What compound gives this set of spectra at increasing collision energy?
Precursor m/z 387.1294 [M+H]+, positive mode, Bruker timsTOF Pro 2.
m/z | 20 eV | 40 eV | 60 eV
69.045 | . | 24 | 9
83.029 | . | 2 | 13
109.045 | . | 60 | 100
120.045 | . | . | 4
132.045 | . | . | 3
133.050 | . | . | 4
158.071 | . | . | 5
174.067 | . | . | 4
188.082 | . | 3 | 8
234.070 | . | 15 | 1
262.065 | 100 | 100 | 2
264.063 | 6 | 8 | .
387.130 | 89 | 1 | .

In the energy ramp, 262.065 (C12H12N3O2S+) starts as the base peak and 109.045 (C7H6F+) ends as it.
What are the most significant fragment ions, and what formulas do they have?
262.065 C12H12N3O2S+; 109.045 C7H6F+
Based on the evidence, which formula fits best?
C19H19FN4O2S
SMILES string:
COc1ccccc1-n1c(C)nnc1SCC(=O)NCc1ccc(F)cc1
